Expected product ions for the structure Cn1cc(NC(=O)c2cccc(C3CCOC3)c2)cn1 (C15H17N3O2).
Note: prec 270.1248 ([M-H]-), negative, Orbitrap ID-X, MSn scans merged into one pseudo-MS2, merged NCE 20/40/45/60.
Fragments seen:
Big peaks: [270.125]
Mid-size peaks: [108.020, 255.101]
Small peaks: [95.025, 96.056, 107.012]
